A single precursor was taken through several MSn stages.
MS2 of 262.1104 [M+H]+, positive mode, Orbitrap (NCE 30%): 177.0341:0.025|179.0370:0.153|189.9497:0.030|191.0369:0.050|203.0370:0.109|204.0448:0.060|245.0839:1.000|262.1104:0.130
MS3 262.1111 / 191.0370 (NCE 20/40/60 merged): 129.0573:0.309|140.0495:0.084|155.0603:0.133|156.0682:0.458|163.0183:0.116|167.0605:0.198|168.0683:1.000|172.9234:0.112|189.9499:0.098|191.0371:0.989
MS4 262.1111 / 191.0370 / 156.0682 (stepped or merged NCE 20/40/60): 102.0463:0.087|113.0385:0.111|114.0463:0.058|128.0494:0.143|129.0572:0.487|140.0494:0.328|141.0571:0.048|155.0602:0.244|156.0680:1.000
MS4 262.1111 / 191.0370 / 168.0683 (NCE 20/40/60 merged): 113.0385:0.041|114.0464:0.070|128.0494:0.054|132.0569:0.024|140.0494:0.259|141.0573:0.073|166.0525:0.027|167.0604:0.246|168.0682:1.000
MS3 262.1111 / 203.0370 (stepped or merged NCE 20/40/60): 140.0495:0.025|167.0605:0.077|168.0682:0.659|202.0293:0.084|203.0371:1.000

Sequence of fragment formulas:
C14H17ClN3+, minus C4H9N gives C10H8ClN2+, minus Cl gives C10H8N2+
C14H17ClN3+, minus C3H9N gives C11H8ClN2+
1. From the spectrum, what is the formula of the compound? C14H16ClN3
2. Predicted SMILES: NC(CNc1ccnc2cc(Cl)ccc12)C1CC1
